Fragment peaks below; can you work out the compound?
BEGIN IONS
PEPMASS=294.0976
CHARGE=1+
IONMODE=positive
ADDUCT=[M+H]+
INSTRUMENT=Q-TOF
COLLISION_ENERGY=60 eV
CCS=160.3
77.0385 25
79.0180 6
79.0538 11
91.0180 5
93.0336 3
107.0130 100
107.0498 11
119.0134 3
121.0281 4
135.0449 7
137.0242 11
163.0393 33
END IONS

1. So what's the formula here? C14H15NO6
2. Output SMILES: O=C(O)C1CN(C(=O)c2cccc3c2OCCO3)CCO1
